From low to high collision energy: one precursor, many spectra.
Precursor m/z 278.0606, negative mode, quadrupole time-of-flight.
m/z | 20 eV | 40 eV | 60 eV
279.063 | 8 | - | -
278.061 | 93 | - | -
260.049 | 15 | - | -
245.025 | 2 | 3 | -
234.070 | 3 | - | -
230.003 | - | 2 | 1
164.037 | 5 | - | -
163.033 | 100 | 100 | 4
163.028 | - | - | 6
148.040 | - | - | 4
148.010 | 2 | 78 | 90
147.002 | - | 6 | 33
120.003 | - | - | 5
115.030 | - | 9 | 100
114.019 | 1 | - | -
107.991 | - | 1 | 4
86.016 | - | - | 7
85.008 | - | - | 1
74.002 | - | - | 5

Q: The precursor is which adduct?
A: [M-H]-
Q: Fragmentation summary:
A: 260.049 C12H10N3O2S-; 163.033 C8H7N2S-; 148.010 C7H4N2S-; 147.002 C7H3N2S-
Q: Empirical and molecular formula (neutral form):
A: C12H13N3O3S
Q: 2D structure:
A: CC(NC(=O)c1cn(C)nc1-c1cccs1)C(=O)O
